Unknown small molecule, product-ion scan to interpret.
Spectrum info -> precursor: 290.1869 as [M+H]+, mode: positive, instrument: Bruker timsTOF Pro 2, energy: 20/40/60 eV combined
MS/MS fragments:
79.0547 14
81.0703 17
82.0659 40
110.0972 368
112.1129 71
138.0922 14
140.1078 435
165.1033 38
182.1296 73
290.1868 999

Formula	C16H23N3O2
Smiles	C1CCN2CC(c3noc(C4CC4C4CC4)n3)OCC2C1
